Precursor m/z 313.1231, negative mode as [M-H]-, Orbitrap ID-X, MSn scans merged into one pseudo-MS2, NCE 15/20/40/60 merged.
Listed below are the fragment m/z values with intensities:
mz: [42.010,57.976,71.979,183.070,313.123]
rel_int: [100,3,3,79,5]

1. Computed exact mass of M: 314.1314
2. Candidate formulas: C15H18N6S (-3.1 ppm), C17H21F3S (-3.9 ppm), C11H20F2N2O6 (+4.6 ppm); 26 CHNOPSFCl formulas within 5 ppm
3. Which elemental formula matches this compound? C15H18N6S
4. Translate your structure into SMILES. c1ccc2[nH]c(CSc3nnnn3C3CCCCC3)nc2c1
5. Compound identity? 2-[(1-cyclohexyltetrazol-5-yl)sulfanylmethyl]-1H-benzimidazole
